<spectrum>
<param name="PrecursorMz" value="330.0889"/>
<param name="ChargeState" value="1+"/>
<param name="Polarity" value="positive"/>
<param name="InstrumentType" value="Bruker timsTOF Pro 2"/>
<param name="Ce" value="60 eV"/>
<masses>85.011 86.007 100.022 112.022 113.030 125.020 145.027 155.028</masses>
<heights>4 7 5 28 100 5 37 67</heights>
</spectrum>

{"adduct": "[M+H]+", "neutral_mass": "329.0810", "precursor_ion": "C14H15F3N3OS+", "formula": "C14H14F3N3OS", "smiles": "Cc1ncsc1CNC(=O)N(C)Cc1cc(F)c(F)c(F)c1", "name": "1-methyl-3-[(4-methyl-1,3-thiazol-5-yl)methyl]-1-[(3,4,5-trifluorophenyl)methyl]urea"}
